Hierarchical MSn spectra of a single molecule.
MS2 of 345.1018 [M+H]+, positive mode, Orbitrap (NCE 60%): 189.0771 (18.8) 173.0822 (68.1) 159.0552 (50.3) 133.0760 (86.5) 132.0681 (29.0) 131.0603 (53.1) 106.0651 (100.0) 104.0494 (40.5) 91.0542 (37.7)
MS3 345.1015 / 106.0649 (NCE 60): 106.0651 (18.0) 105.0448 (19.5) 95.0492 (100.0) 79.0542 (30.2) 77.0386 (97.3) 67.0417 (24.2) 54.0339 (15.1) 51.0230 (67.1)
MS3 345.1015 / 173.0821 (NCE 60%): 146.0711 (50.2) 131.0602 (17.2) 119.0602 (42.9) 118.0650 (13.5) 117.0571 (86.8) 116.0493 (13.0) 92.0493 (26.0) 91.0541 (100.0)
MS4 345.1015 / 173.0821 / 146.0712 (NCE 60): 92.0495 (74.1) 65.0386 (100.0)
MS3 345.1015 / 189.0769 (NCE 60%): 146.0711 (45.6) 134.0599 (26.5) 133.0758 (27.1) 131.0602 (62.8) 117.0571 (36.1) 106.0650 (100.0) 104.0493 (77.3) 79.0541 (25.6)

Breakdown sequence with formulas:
C16H17N4O3S+, minus C9H9N3O3S gives C7H8N+
C16H17N4O3S+, minus C7H8O3S gives C9H9N4+, minus CHN gives C8H8N3+
C16H17N4O3S+, minus C7H8O2S gives C9H9N4O+
FORMULA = C16H16N4O3S
SMILES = Cc1ccc(S(=O)(=O)Nc2cccc(-n3cn[nH]c3=O)c2C)cc1
NAME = 4-methyl-N-[2-methyl-3-(5-oxo-4,5-dihydro-1H-1,2,4-triazol-4-yl)phenyl]benzene-1-sulfonamide
